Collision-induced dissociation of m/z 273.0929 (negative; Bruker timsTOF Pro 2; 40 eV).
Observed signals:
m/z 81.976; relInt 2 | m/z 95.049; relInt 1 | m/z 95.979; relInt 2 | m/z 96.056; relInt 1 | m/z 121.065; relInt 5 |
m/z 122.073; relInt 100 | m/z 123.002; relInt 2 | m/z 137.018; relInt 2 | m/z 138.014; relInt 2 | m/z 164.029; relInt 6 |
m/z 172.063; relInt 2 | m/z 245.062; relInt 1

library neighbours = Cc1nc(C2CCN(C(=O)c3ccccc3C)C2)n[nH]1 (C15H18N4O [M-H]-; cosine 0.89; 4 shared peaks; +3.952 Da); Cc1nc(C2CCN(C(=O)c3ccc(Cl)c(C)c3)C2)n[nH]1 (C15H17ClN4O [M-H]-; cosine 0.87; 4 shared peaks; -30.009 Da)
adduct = [M-H]-
candidate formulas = C12H14N6S (+0.4 ppm), C13H20Cl2N2 (-0.6 ppm), C8H17ClF2N4O2 (-2.3 ppm), C9H15FN6OS (-3.8 ppm), C9H20FO6P (+7.4 ppm); 33 CHNOPSFCl formulas within 10 ppm
formula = C12H14N6S
precursor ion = C12H13N6S-
fragments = 164.029 C7H6N3S-, 122.073 C6H8N3-, 121.065 C6H7N3-
smiles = n1c(C2CCN(c3snc(C)c3C#N)C2)n[nH]c1C
